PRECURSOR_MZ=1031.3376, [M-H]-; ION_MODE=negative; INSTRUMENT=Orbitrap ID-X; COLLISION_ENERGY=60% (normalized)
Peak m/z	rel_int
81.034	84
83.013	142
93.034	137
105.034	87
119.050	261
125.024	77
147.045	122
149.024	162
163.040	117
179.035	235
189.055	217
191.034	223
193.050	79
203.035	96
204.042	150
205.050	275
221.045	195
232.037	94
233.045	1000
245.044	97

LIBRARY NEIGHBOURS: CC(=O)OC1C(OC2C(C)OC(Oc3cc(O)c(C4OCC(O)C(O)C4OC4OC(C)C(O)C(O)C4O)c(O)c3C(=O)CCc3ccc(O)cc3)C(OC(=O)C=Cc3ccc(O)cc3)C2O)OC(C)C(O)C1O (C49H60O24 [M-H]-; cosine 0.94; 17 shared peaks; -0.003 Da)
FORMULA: C49H60O24
FRAGMENTS: 205.050 C11H9O4-; 204.042 C11H8O4-; 189.055 C11H9O3-; 179.035 C9H7O4-; 147.045 C9H7O2-; 119.050 C8H7O-; 93.034 C6H5O-; 83.013 C4H3O2-
CLASS: Organooxygen compounds / Carbohydrates and carbohydrate conjugates
SMILES: CC(=O)OC1C(C)OC(OC2C(C)OC(OC3C(C)OC(c4c(O)cc(OC5OC(CO)C(O)C5O)c(C(=O)CCc5ccc(O)cc5)c4O)C(O)C3O)C(O)C2OC(=O)C=Cc2ccc(O)cc2)C(O)C1O
